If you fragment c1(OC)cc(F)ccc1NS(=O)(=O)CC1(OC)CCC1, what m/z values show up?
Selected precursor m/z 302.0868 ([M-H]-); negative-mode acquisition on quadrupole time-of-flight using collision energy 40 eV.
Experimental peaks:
w up to 5%:
78.973 [HNO2S-]
m 5 to 30%:
63.963 [O2S-] / 76.020 / 79.956 [O3S-] / 110.042 [C6H5FN-] / 131.019 / 187.982
s over 30%:
125.027
CCS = 164.0
